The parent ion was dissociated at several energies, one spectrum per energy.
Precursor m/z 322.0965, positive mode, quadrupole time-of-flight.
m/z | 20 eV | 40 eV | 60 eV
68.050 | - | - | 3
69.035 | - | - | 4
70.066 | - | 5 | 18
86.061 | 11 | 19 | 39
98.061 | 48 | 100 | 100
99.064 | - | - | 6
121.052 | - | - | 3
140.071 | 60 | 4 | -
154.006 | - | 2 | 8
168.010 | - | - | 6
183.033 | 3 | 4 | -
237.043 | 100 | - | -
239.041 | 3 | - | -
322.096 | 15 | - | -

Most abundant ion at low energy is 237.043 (C11H10ClN2O2+); at high energy it is 98.061 (C5H8NO+).
adduct	[M+H]+
fragments	237.043 C11H10ClN2O2+; 98.061 C5H8NO+; 86.061 C4H8NO+; 70.066 C4H8N+
formula	C15H16ClN3O3
smiles	COc1c(Cl)cccc1-c1noc(CCN2CCCC2=O)n1
